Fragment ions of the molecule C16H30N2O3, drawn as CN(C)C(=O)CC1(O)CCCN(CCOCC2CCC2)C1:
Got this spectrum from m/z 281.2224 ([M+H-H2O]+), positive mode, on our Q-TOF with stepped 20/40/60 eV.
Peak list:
96.081 8 C6H10N+
110.097 5 C7H12N+
122.098 4 C8H12N+
152.107 4 C9H14NO+
180.139 9 C11H18NO+
208.170 64 C13H22NO+
236.163 6 C14H22NO2+
281.222 100 C16H29N2O2+
